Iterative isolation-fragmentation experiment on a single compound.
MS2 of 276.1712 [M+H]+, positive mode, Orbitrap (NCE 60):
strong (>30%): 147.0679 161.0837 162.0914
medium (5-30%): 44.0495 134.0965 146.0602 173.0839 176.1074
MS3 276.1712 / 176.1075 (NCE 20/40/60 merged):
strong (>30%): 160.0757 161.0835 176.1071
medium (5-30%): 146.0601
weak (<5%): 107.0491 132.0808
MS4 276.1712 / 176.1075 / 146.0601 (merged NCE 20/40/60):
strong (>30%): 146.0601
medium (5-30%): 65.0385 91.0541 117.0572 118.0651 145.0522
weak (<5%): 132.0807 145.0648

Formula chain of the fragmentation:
C15H22N3O2+, minus C4H8N2O gives C11H14NO+, minus C2H6 gives C9H8NO+
1. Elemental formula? C15H21N3O2
2. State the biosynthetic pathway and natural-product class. Alkaloids > Tryptophan alkaloids > Pyrroloindole alkaloids
3. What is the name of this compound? physostigmine
4. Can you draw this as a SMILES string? CC12CCN(C)C1N(C)c1ccc(OC(=O)NC)cc12
5. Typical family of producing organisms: Streptomycetaceae
